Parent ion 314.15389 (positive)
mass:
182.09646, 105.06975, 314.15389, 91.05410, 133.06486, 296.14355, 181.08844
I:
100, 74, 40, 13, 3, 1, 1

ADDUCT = [M+H]+
NEUTRAL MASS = 313.1467
CANDIDATE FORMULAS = C22H19NO (-0.2 ppm), C11H24FN3O4S (-1.7 ppm), C13H25ClFNO4 (+3.2 ppm), C17H19F4N (+4.0 ppm), C9H24ClN7OS (+4.7 ppm); 18 CHNOPSFCl formulas within 5 ppm
FORMULA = C22H19NO
DIAGNOSTIC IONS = 91.05410 = benzyl/tropylium
RDBE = 14
SMILES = O=C(CCc1ccccc1)Nc1ccc2c(c1)Cc1ccccc1-2
INSTRUMENT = Orbitrap ID-X
COLLISION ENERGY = NCE 30
